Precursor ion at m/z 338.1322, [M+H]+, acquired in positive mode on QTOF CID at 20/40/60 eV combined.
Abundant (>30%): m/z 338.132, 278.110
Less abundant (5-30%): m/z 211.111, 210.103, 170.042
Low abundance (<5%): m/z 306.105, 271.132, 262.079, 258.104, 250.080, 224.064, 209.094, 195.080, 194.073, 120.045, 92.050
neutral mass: 337.1238
precursor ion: C16H18F2N3O3+
fragments: 278.110 C14H14F2N3O+
formula: C16H17F2N3O3
rdbe: 9
groups: ester; methoxy; benzene ring
smiles: COC(=O)C1CCc2nnc(-c3cccc(OC(F)F)c3)n2CC1
